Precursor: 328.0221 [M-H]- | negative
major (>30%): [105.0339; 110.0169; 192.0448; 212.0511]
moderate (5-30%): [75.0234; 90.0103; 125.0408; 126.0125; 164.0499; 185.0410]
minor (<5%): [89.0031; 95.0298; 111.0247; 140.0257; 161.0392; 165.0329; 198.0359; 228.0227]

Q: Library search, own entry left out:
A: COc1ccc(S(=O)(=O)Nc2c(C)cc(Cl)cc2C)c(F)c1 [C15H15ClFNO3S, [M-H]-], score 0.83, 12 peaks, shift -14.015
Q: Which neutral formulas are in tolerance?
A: C14H13ClFNO3S (+1.5 ppm), C12H9F2N3O4S (+3.6 ppm), C9H13FNO9P (-5.5 ppm), C7H14Cl2N7O2P (-9.1 ppm), C10H9FN5O5P (-9.6 ppm); 98 CHNOPSFCl formulas within 10 ppm
Q: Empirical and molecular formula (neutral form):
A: C14H13ClFNO3S
Q: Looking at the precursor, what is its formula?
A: C14H12ClFNO3S-
Q: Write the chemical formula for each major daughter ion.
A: 125.0408 C7H6FO-, 105.0339 C7H5O-, 75.0234 C6H3-
Q: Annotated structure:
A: COc1ccc(S(=O)(=O)Nc2ccc(Cl)cc2C)c(F)c1
Q: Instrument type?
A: Bruker timsTOF Pro 2
Q: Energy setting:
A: 60 eV
Q: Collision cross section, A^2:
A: 171.2
